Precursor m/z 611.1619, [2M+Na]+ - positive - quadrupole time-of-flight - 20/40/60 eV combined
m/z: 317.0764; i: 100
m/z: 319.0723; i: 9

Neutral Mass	294.0861
Formula	C14H18N2OS2
Rdbe	7
